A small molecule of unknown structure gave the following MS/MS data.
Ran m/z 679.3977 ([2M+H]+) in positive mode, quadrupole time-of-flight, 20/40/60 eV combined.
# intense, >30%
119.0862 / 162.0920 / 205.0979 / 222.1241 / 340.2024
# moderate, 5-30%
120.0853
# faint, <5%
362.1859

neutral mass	339.1947
precursor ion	C40H51N6O4+
fragments	340.2024 C20H26N3O2+; 222.1241 C11H16N3O2+; 205.0979 C11H13N2O2+; 162.0920 C10H12NO+; 119.0862 C9H11+
formula	C20H25N3O2
rdbe	10
groups	amide, urea, benzene ring
smiles	CC(=O)Nc1cccc(C(C)NC(=O)NC(C)c2ccc(C)cc2)c1
